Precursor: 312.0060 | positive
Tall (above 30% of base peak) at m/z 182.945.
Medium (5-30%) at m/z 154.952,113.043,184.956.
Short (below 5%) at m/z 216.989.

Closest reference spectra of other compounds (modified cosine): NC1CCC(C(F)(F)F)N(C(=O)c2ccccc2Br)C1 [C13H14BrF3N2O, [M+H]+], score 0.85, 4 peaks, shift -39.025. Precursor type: [M+H-H2O]+. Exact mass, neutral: 329.0085. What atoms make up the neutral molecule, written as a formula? C13H16BrNO2S. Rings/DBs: 6. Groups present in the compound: amide, alcohol, thioether, benzene ring, aryl bromide. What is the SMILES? N(CC1(O)CCSCC1)C(=O)c1ccccc1Br. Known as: 2-bromo-N-[(4-hydroxythian-4-yl)methyl]benzamide. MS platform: Bruker timsTOF Pro 2. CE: 40 eV. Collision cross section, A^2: 164.3.
